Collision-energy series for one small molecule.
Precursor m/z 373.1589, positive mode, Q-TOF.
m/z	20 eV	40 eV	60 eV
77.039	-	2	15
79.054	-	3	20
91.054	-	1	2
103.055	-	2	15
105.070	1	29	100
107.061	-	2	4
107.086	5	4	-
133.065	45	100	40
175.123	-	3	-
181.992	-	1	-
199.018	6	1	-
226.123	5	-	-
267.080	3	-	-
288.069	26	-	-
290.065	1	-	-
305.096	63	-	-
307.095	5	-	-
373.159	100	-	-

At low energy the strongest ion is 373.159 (C20H25N2O3S+), but at high energy 105.070 (C8H9+) outgrows it.
1. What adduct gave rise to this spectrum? [M+H]+
2. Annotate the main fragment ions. 305.096 C15H17N2O3S+, 288.069 C15H14NO3S+, 133.065 C9H9O+, 105.070 C8H9+, 103.055 C8H7+, 79.054 C6H7+, 77.039 C6H5+
3. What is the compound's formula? C20H24N2O3S
4. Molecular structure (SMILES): Cc1ccc(C)c(C(=O)Nc2ccc(S(=O)(=O)NC3CCCC3)cc2)c1
